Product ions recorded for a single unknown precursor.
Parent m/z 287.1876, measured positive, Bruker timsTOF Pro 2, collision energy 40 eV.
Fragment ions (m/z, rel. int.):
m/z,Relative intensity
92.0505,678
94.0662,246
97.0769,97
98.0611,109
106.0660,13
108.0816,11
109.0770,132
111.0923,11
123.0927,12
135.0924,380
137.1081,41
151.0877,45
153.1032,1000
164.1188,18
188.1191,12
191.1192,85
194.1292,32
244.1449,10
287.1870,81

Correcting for [M+H]+, the parent compound comes out at 287.1876 - 1.0073 = 286.1803 Da.
Mass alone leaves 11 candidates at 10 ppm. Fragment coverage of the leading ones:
C13H23FN4O2 -0.6 ppm, 96%
C14H27N2O2P -2.4 ppm, 95%
C16H22N4O +3.4 ppm, 100%
C13H26N4OS -8.4 ppm, 96%
C9H19FN10 +8.8 ppm, 58%
C16H22N4O (+3.4 ppm, RDBE 8) gives the best fit to the product ions.
Fragment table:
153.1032 C8H13N2O+, loss of C8H10N2
135.0924 C8H11N2+, loss of C8H12N2O
109.0770 C6H9N2+, loss of C10H14N2O
94.0662 C6H8N+, loss of C10H15N3O
92.0505 C6H6N+, loss of C10H17N3O
Pieces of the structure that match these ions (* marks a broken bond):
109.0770 *Cn1nc(C)cc1C
94.0662 *Cc1cccnc1
92.0505 *Cc1cccnc1
The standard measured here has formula C16H22N4O and structure Cc1cc(C)n(CC2CN(Cc3cccnc3)CCO2)n1.
Because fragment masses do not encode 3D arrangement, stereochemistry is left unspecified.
